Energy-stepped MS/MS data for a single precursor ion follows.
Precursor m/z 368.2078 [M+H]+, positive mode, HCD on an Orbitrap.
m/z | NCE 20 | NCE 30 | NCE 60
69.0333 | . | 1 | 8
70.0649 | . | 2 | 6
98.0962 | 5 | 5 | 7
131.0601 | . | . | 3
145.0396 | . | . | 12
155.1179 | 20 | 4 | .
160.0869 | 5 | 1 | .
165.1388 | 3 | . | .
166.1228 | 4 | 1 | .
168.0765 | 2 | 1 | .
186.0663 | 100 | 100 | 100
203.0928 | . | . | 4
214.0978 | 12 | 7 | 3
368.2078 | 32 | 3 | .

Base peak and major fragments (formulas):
214.0978 C12H12N3O+; 186.0663 C10H8N3O+; 155.1179 C8H15N2O+; 145.0396 C8H5N2O+
Formula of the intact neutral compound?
C20H25N5O2
Best-matching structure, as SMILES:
Cc1c(C(=O)NC2CCN(C(=O)C3CC3)CC2C)cnn1-c1ccncc1
